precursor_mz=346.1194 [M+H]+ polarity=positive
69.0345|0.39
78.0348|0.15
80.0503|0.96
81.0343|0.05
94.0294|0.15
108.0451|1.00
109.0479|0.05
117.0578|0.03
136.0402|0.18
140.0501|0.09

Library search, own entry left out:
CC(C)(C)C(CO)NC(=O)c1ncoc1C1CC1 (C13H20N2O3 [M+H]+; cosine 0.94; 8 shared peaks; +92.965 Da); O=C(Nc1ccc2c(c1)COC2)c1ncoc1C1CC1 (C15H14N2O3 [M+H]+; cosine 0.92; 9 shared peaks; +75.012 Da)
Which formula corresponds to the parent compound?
C20H15N3O3
For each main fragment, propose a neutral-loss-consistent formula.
136.0402 C7H6NO2+, 108.0451 C6H6NO+, 94.0294 C5H4NO+, 80.0503 C5H6N+, 78.0348 C5H4N+
Substructures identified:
amide; nitrile; benzene ring
Structure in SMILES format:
O=C(Nc1cccc(Oc2ccc(C#N)cc2)c1)c1ncoc1C1CC1
MS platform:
Bruker timsTOF Pro 2
Collision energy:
60 eV
CCS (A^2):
192.5
